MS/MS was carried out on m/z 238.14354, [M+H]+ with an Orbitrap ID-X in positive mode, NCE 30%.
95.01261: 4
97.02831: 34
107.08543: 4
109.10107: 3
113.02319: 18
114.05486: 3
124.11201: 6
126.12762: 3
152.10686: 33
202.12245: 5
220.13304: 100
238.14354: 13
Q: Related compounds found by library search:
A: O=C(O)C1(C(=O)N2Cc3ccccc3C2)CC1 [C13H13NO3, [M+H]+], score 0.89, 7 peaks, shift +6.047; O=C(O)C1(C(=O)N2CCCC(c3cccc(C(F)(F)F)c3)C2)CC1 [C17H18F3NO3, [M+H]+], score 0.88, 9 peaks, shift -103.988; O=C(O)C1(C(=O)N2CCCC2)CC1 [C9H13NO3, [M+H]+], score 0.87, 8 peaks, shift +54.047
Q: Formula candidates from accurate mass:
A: C11H21F2NS (-0.1 ppm), C13H19NO3 (-1.0 ppm), C6H19N7OS (-3.9 ppm); 5 CHNOPSFCl formulas within 5 ppm
Q: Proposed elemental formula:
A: C13H19NO3
Q: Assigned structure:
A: O=C(O)C1(C(=O)N2CC3CCCCC3C2)CC1
